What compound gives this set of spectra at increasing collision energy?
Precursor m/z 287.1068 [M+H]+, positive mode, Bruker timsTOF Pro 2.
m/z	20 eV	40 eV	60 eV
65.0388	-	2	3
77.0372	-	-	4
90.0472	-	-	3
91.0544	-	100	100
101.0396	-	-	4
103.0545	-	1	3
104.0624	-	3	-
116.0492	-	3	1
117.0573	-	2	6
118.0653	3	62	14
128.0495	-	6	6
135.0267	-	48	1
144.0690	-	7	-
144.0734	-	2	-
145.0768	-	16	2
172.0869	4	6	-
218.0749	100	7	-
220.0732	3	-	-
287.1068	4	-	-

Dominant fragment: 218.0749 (C11H12N3S+) at low energy, 91.0544 (C7H7+) at high energy.
{"formula": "C13H14N6S", "smiles": "Cc1nsc(NCc2ccc(Cn3cncn3)cc2)n1"}
